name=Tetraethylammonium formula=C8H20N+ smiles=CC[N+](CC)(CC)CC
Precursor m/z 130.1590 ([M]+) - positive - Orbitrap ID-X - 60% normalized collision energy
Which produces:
LARGE, > 30 %: 86.0963. MEDIUM, 5–30 %: 58.0650. SMALL, ≤ 5 %: 44.0495 72.0806 100.1120.
